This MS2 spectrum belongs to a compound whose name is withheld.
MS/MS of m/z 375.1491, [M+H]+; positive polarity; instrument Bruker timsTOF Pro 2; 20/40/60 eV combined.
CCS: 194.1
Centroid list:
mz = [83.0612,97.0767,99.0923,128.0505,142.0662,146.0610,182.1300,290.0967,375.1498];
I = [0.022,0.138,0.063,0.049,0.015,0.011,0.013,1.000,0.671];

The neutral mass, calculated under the [M+H]+ assumption, is 375.1491 - 1.0073 = 374.1418 Da.
formula_candidates=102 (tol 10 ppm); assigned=C18H22N4O3S; error=+1.5 ppm; rdbe=10
Major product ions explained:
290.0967 C14H16N3O2S+, loss of C4H7NO
128.0505 C9H6N+, loss of C9H17N3O3S
99.0923 C5H11N2+, loss of C13H12N2O3S
97.0767 C5H9N2+, loss of C13H14N2O3S
Observed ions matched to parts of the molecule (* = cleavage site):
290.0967 *CN1CCN(S(=O)(=O)c2cccc3cnccc23)CC1
128.0505 *c1cccc2cnccc12
99.0923 *CN1CCN(*)CC1
97.0767 *CN1CCN(*)CC1
All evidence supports C18H22N4O3S with the connectivity O=C(CN1CCN(S(=O)(=O)c2cccc3cnccc23)CC1)NC1CC1.
